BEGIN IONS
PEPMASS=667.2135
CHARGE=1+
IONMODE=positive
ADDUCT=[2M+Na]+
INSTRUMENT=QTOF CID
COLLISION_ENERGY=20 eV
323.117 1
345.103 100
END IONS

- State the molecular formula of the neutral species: C16H16F2N2O3
